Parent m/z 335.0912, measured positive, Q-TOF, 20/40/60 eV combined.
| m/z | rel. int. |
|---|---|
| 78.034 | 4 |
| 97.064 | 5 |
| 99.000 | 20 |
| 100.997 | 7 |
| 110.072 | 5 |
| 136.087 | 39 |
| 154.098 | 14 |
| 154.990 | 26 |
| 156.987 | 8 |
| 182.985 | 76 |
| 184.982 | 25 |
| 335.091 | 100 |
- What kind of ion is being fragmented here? [M+H]+
- Neutral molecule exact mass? 334.0833
- Fragment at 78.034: C5H4N+
- Which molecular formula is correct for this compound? C15H15ClN4O3
- Rings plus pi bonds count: 10
- Annotated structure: Cc1nnc2n1CC(NC(=O)c1cc(Cl)c3c(c1)OCO3)CC2
